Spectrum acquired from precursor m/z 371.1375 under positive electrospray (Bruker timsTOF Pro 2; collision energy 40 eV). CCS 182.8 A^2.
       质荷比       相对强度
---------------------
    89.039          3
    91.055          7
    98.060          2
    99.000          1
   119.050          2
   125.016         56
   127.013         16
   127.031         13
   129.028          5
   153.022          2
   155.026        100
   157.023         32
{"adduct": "[M+H]+", "formula": "C17H23ClN2O5", "precursor_ion": "C17H24ClN2O5+", "fragments": "155.026 C8H8ClO+, 127.031 C7H8Cl+, 125.016 C7H6Cl+", "smiles": "COc1ccc(Cl)cc1CN1CCOC(CN(CC(=O)O)C(C)=O)C1", "name": "2-[N-({4-[(5-chloro-2-methoxyphenyl)methyl]morpholin-2-yl}methyl)acetamido]acetic acid"}
